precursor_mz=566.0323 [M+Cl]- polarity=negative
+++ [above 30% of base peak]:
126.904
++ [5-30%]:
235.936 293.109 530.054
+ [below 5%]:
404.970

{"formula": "C21H21F3IN3O2", "neutral_losses": "ClH (hydrogen chloride) to 530.054", "smiles": "Fc1cc(I)ccc1Nc1c(C(=O)N2CC(O)(C3CCCCN3)C2)ccc(F)c1F", "name": "Cobimetinib", "instrument": "Orbitrap ID-X", "collision_energy": "merged NCE 15/20/60"}
